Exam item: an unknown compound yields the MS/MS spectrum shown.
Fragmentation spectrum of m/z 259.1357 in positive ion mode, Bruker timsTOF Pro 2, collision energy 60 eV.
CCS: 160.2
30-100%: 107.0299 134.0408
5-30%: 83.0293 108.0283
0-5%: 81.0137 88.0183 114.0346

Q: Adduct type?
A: [M+H]+
Q: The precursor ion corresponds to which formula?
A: C14H16FN4+
Q: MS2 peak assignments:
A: 134.0408 C8H5FN+, 114.0346 C8H4N+, 107.0299 C7H4F+
Q: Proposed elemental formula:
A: C14H15FN4
Q: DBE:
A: 9
Q: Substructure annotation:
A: secondary amine, nitrile, benzene ring, pyrazole, aryl fluoride
Q: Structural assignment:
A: CC(Cn1cccn1)NCc1cc(C#N)ccc1F
